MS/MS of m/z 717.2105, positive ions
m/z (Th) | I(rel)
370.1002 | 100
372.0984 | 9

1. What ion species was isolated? [2M+Na]+
2. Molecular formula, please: C17H18FN3O2S
3. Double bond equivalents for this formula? 10
4. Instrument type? Bruker timsTOF Pro 2
5. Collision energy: stepped 20/40/60 eV
6. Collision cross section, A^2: 255.2
